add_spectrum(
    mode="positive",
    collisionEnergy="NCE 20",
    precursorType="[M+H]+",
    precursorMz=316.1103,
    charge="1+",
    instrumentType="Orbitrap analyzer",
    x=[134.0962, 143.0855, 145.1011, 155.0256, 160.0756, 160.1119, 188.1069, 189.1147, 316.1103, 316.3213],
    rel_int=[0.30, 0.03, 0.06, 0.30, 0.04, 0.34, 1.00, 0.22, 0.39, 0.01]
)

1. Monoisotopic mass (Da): 315.1026
2. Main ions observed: 188.1069 C12H14NO+; 160.1119 C11H14N+; 155.0256 C8H8ClO+
3. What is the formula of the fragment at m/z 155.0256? C8H8ClO+
4. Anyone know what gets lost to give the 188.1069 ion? C6H5ClO
5. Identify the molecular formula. C18H18ClNO2
6. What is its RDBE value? 10
7. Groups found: amide; benzene ring; aryl chloride
8. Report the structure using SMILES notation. Clc1ccccc1OC(C)C(=O)Nc1ccc2c(c1)CCC2
